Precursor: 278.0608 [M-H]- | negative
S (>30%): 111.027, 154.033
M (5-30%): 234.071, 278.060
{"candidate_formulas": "C12H13N3O3S (+1.1 ppm), C9H11F6NO2 (-4.7 ppm), C8H12F2N5O2P (-5.7 ppm), C12H16ClF2NS (+7.4 ppm); 40 CHNOPSFCl formulas within 10 ppm", "formula": "C12H13N3O3S", "fragments": "234.071 C11H12N3OS-; 154.033 C7H8NOS-; 111.027 C6H7S-", "smiles": "Cc1cc(C)c(C(=O)Nc2ccn(CC(=O)O)n2)s1", "instrument": "Bruker timsTOF Pro 2", "collision_energy": "stepped 20/40/60 eV", "ccs": "174.2"}
